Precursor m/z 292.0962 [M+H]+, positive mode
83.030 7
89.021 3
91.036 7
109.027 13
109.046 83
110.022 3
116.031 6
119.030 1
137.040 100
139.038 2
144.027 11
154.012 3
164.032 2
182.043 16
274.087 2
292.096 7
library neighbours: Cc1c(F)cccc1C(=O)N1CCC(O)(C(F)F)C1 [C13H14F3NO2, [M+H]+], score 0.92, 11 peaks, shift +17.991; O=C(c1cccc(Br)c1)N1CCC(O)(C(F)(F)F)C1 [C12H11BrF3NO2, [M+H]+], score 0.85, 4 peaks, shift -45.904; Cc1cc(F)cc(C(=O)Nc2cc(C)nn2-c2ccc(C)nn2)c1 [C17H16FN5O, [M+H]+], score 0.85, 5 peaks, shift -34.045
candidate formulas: C13H14ClN5O (+0.8 ppm), C13H13F4NO2 (+2.3 ppm), C7H18FN3O6S (-3.8 ppm); 41 CHNOPSFCl formulas within 10 ppm
formula: C13H13F4NO2
fragments: 182.043 C6H7F3NO2+; 137.040 C8H6FO+; 110.022 C3H3F3N+; 109.046 C4H7F2O+; 91.036 C4H5F2+
smiles: OC1(C(F)(F)F)CCN(C(=O)c2cc(F)ccc2C)C1
instrument: Bruker timsTOF Pro 2
collision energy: 40 eV
ccs: 157.7
